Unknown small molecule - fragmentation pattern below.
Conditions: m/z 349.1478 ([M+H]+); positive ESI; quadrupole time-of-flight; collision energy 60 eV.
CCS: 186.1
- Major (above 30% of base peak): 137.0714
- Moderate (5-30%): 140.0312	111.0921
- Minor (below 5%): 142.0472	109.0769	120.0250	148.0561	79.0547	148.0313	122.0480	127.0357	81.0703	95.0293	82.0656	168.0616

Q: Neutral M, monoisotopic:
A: 348.1398
Q: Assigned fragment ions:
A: 142.0472 C7H6F2N+, 140.0312 C7H4F2N+, 137.0714 C7H9N2O+, 111.0921 C6H11N2+
Q: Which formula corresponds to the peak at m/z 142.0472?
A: C7H6F2N+
Q: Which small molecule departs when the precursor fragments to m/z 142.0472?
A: C10H13N3O2
Q: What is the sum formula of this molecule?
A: C17H18F2N4O2
Q: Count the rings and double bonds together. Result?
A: 10
Q: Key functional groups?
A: amide; lactam; benzene ring; pyrazole; aryl fluoride
Q: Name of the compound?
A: N-[1-(2,6-difluorophenyl)-2-oxopyrrolidin-3-yl]-1,3,5-trimethyl-1H-pyrazole-4-carboxamide
Q: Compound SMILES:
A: Cc1nn(C)c(C)c1C(=O)NC1CCN(c2c(F)cccc2F)C1=O
